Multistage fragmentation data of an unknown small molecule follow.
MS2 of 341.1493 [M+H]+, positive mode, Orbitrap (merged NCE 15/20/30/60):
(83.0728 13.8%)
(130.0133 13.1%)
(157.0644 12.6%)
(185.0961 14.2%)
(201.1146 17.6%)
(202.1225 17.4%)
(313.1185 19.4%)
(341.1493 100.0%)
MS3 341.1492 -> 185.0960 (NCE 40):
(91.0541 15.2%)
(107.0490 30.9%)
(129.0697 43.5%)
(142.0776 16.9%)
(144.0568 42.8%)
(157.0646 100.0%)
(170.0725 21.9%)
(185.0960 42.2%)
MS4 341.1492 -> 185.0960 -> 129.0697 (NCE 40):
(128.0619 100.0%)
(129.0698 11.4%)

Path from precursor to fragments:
C19H21N2O4+ -(C6H8N2O3)-> C13H13O+ -(C3H4O)-> C10H9+
Formula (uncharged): C19H20N2O4. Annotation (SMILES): CCOc1nc(C(=O)N2CCCC3(C=Cc4ccccc4O3)C2)co1.
